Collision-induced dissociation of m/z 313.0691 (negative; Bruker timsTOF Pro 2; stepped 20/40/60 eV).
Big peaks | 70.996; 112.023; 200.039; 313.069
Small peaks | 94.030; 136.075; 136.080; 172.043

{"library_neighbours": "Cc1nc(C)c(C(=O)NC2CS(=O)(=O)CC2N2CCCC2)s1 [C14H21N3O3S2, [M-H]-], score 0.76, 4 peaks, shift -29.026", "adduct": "[M-H]-", "formula": "C13H18N2O3S2", "smiles": "Cc1nc(C)c(C(=O)NC2CC3CCC(C2)S3(=O)=O)s1"}
